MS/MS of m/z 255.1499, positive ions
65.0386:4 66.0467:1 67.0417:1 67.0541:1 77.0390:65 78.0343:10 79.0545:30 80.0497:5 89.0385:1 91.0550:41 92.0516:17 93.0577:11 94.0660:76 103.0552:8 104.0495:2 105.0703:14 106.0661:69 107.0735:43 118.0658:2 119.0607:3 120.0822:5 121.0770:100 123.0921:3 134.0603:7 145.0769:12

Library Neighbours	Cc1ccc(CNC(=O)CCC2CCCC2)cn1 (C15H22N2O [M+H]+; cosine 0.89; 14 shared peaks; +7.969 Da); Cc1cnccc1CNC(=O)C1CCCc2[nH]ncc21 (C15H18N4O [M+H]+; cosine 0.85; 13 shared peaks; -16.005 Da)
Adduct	[M+H]+
Formula	C16H18N2O
Diagnostic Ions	91.0550 = benzyl/tropylium; 77.0390 = phenyl
Smiles	Cc1ccc(CNC(=O)CCc2ccccc2)cn1
Instrument	Bruker timsTOF Pro 2
Collision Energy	60 eV
Ccs	154.8
